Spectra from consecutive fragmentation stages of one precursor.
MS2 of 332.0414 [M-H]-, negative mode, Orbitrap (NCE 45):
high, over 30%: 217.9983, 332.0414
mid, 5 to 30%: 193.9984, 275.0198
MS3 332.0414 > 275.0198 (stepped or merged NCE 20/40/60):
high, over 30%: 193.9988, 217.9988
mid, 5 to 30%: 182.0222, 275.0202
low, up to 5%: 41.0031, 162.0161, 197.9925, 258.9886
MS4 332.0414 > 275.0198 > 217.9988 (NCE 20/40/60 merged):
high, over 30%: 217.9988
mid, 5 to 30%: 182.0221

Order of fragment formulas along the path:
C13H10ClF3N3O2- -(C2H3NO)-> C11H7ClF3N2O- -(C2H3NO)-> C9H4ClF3N-
FORMULA	C13H11ClF3N3O2
SMILES	Cn1c(Nc2ccc(Cl)c(C(F)(F)F)c2)cc(=O)n(C)c1=O
